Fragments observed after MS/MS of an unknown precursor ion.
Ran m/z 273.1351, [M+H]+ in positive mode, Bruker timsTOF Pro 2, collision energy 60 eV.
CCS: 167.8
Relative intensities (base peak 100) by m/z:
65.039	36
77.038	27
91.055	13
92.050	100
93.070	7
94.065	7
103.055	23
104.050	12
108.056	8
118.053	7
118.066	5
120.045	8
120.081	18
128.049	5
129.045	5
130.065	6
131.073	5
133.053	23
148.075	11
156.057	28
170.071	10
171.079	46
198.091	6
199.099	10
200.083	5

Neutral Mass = 272.1273
Precursor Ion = C14H17N4O2+
Fragments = 156.057 C9H6N3+, 92.050 C6H6N+, 77.038 C6H5+
Diagnostic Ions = 77.038 = phenyl
Formula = C14H16N4O2
Rdbe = 9
Groups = amide; benzene ring; pyrazole
Smiles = CCC(=O)Nc1cccc(C(=O)Nc2ccn(C)n2)c1
Name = N-(1-methyl-1H-pyrazol-3-yl)-3-propanamidobenzamide
